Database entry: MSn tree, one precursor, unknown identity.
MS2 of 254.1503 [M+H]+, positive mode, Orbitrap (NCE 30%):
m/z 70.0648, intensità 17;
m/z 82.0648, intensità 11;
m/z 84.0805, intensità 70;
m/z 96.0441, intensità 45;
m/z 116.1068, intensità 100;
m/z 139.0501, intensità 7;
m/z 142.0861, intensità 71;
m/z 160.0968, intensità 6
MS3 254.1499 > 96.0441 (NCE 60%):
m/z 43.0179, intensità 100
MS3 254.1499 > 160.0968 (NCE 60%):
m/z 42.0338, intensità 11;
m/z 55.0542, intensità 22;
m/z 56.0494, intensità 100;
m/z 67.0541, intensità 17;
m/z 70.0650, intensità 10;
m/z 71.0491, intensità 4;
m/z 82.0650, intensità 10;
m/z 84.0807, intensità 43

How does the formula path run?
C12H20N3O3+ -(C7H14N2O2)-> C5H6NO+
Formula: C12H19N3O3
Name: 3-methoxy-N-[(5-methyl-1,3-oxazol-4-yl)methyl]piperidine-1-carboxamide
Smiles: COC1CCCN(C(=O)NCc2ncoc2C)C1
